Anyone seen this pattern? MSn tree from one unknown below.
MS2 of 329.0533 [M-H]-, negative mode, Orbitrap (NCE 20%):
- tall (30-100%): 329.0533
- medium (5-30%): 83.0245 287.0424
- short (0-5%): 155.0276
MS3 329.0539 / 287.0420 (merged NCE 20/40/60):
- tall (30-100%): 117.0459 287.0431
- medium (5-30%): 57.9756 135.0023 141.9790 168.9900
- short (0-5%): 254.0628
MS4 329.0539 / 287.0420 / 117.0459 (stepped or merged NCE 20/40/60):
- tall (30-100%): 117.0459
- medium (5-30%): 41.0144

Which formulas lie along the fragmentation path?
C15H13N4OS2-, minus C2H2O gives C13H11N4S2-
FORMULA	C15H14N4OS2
SMILES	CC(=O)Nc1nc(C)c(-c2csc(Nc3ccccc3)n2)s1
